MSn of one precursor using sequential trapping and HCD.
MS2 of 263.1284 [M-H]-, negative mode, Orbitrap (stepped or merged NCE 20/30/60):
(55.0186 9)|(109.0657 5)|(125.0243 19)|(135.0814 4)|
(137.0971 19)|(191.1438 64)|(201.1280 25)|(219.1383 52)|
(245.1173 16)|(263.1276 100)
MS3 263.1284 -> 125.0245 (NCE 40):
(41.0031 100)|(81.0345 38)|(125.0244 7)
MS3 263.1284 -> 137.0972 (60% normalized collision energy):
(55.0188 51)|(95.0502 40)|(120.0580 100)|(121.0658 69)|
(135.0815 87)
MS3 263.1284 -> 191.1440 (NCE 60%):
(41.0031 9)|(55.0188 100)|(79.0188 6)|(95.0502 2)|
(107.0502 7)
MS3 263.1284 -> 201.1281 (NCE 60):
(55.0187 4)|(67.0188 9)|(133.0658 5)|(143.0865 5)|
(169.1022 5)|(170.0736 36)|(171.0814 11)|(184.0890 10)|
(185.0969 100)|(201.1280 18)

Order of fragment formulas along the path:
C15H19O4- -(C2O3)-> C13H19O-
C15H19O4- -(CH2O3)-> C14H17O-
Q: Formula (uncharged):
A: C15H20O4
Q: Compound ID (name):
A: (9E)-11a-hydroxy-3,6,10-trimethyl-6,7,8,11-tetrahydro-4H-cyclodeca[b]furan-2,5-dione
Q: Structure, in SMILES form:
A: CC1=CCCC(C)C(=O)CC2=C(C)C(=O)OC2(O)C1
Q: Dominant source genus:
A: Curcuma
